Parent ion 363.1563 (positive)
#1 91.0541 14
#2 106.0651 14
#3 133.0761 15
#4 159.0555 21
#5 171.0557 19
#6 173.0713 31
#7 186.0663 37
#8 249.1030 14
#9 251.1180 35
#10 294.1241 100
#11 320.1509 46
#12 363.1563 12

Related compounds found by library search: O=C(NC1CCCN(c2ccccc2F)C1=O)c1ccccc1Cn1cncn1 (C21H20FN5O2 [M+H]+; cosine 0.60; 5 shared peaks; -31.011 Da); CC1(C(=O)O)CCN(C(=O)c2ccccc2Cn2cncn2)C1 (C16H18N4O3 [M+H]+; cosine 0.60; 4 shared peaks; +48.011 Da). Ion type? [M+H]+. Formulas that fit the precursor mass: C19H18N6O2 (-0.3 ppm), C15H27Cl2F3N2 (-3.6 ppm), C13H28FO8P (-4.3 ppm), C14H26F4N2S2 (+4.6 ppm); 45 CHNOPSFCl formulas within 5 ppm. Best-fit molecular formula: C19H18N6O2. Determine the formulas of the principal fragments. 320.1509 C18H18N5O+; 294.1241 C17H16N3O2+; 251.1180 C16H15N2O+; 186.0663 C10H8N3O+; 173.0713 C10H9N2O+. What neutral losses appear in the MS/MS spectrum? CHNO (isocyanic acid) to 320.1509. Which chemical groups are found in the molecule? amide, urea, benzene ring. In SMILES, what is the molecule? c1(C(=O)Nc2ccc3c(c2)CCN3C(N)=O)ccccc1Cn1cncn1. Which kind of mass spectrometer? Orbitrap ID-X. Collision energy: NCE 15/20/60 merged.
